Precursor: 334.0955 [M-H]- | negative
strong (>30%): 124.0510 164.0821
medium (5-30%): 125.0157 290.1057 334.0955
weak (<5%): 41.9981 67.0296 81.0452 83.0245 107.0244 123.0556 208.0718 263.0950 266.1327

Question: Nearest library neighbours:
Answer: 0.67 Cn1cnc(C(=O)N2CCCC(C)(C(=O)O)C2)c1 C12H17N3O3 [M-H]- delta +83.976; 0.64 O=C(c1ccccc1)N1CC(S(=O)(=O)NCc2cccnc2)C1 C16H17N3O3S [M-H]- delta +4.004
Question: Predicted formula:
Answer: C16H18ClN3O3
Question: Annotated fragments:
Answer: 290.1057 C15H17ClN3O-; 164.0821 C8H10N3O-; 124.0510 C5H6N3O-
Question: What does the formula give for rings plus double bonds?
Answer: 9
Question: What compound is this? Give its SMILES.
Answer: c1ccc(CC(C)(C)NC(=O)Cn2ccc(C(=O)O)n2)c(Cl)c1
Question: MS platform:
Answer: Orbitrap ID-X
Question: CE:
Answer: 20% (normalized)
